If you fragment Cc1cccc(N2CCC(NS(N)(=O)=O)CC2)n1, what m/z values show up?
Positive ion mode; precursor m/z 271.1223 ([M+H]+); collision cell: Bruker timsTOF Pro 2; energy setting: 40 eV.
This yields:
{"ms2": [[92.0502,23],[121.0768,100],[135.0922,17],[147.0926,32],[162.1032,45],[173.1077,6],[175.1237,24]]}
Collision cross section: 154.2
